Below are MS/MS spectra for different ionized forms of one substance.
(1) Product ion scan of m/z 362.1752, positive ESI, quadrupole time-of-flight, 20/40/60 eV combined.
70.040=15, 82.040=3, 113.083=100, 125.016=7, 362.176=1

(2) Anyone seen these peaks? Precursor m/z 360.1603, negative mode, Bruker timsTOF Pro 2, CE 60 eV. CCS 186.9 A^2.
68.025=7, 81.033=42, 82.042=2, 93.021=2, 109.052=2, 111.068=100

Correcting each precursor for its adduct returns 361.1679 from 362.1752 as [M+H]+, 361.1676 from 360.1603 as [M-H]-.
1. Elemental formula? C18H24ClN5O
2. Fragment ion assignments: from the [M+H]+ precursor, 125.016 C7H6Cl+, 113.083 C4H9N4+, 70.040 C2H4N3+
3. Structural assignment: CN(Cc1nnc[nH]1)C(=O)NC1CCCCCC1c1ccc(Cl)cc1
